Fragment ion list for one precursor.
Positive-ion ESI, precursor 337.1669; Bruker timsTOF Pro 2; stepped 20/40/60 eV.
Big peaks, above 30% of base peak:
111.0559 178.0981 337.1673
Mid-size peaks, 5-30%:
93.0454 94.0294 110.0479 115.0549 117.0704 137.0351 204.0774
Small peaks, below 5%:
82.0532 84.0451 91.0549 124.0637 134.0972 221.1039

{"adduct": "[M+H]+", "formula": "C19H20N4O2", "smiles": "N#CCCCOc1cccnc1NC(=O)NC1Cc2ccccc2C1", "name": "1-[3-(3-cyanopropoxy)pyridin-2-yl]-3-(2,3-dihydro-1H-inden-2-yl)urea"}
